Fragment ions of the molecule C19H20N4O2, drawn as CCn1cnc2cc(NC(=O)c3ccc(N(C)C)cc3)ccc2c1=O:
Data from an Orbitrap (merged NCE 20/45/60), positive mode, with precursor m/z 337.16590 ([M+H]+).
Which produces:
{79.05389, 2} {120.08058, 6} {122.09625, 9} {148.07556, 100} {163.05014, 7} {191.08145, 5} {309.13452, 5} {337.16600, 93}.
